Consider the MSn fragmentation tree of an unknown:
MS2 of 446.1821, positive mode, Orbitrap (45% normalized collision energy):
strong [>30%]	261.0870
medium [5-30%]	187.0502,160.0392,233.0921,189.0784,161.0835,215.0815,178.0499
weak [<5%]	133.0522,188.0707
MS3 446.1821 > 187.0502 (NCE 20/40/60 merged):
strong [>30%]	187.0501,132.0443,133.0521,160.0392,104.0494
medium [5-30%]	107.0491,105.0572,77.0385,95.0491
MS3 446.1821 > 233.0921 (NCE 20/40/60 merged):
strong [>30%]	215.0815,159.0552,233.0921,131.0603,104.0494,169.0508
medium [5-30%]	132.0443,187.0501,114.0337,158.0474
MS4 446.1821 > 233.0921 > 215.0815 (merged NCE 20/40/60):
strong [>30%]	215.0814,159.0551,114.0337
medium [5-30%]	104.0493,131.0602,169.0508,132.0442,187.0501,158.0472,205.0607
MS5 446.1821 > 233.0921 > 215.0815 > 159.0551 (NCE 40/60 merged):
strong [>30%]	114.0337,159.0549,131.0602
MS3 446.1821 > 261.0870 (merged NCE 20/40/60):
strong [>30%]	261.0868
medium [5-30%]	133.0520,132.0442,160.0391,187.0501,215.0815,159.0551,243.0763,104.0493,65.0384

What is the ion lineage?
C24H24N5O4+ -(C14H17N3O2)-> C10H7N2O2+
adduct	[M+H]+
formula	C24H23N5O4
smiles	CCOc1ccc(-n2ccc(=O)c(C(=O)Nc3c(C)n(C)n(-c4ccccc4)c3=O)n2)cc1
